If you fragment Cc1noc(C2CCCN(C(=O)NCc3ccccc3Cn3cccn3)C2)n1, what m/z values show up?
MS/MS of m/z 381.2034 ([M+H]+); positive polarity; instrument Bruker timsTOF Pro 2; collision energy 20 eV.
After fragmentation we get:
mz_array: [214.0982, 168.1137, 171.0920, 381.2040, 146.0604, 313.1670]
intensity_array: [100, 71, 15, 10, 5, 2]
ann: ["C12H12N3O+", "C8H14N3O+", "C11H11N2+", "C20H25N6O2+", "C9H8NO+", "C17H21N4O2+"]
